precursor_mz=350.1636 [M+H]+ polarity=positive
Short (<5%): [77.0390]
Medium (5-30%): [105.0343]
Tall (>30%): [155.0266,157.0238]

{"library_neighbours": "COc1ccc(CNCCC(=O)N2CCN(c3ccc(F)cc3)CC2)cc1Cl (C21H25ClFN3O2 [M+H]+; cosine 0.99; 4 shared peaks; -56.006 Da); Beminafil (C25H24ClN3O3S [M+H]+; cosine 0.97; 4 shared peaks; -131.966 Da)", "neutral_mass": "349.1557", "candidate_formulas": "C18H24ClN3O2 (+1.8 ppm), C10H22F3N5O5 (-2.8 ppm), C17H29Cl2NO2 (-3.5 ppm), C14H22F3N5S (+4.4 ppm), C11H23N7O4S (+8.9 ppm); 54 CHNOPSFCl formulas within 10 ppm", "formula": "C18H24ClN3O2", "fragments": "155.0266 C8H8ClO+, 105.0343 C7H5O+, 77.0390 C6H5+", "diagnostic_ions": "77.0390 = phenyl", "smiles": "CCc1nnc(C2CCCN(Cc3ccc(OC)c(Cl)c3)C2C)o1", "name": "(2S,3S)-1-[(3-chloro-4-methoxyphenyl)methyl]-3-(5-ethyl-1,3,4-oxadiazol-2-yl)-2-methylpiperidine", "instrument": "Bruker timsTOF Pro 2", "collision_energy": "40 eV", "ccs": "186.7"}
